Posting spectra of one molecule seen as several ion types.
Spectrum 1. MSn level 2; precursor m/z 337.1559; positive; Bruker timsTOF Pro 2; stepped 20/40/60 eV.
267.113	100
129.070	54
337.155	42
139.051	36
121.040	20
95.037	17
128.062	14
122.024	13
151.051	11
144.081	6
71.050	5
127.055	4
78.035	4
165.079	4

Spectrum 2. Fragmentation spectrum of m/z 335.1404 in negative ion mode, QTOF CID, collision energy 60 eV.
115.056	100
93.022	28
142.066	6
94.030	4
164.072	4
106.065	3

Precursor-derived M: 336.1486 from 337.1559 as [M+H]+; 336.1477 from 335.1404 as [M-H]-.
- Chemical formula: C20H20N2O3
- What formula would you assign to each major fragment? from the [M+H]+ precursor, 267.113 C16H15N2O2+; 139.051 C6H7N2O2+; 129.070 C10H9+; 121.040 C6H5N2O+; 95.037 C5H5NO+
- Exam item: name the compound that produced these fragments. N-{1H,1aH,6H,6aH-cyclopropa[a]inden-1-yl}-2-(oxolan-3-yloxy)pyridine-4-carboxamide
- 2D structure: O=C(NC1C2Cc3ccccc3C21)c1ccnc(OC2CCOC2)c1
